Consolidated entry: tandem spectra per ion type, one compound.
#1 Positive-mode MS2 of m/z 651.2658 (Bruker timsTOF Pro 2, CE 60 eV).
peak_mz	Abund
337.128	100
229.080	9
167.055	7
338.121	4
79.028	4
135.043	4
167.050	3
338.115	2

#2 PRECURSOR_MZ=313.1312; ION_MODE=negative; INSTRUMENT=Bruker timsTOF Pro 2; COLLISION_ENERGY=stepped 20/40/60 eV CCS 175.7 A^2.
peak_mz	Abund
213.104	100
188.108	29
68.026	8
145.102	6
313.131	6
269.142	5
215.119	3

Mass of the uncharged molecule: 314.1383 from 651.2658 as [2M+Na]+, 314.1385 from 313.1312 as [M-H]-.
- Elemental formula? C16H18N4O3
- What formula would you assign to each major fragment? from the [M-H]- precursor, 269.142 C15H17N4O-; 188.108 C12H14NO-; 145.102 C11H13-; 68.026 C2H2N3-
- In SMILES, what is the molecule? Cc1ccc(C2CC2C(=O)Nc2ncn(CC(=O)O)n2)cc1C
